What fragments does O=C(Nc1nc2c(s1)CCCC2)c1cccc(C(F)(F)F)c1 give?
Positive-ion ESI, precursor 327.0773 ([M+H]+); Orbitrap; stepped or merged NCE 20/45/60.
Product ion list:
Product m/z:
79.0538 145.0255 156.0473 163.0361 173.0207 309.0666 327.0766
height:
4 14 4 3 75 28 100
